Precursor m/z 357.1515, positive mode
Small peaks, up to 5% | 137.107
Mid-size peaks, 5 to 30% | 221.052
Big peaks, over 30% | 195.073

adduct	[M+H]+
formula	C19H18F2N4O
precursor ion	C19H19F2N4O+
rdbe	12
smiles	Cc1cc(NC(=O)Nc2ccc(N(C)C)cc2)c2cc(F)cc(F)c2n1
instrument	Orbitrap ID-X
collision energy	NCE 30%
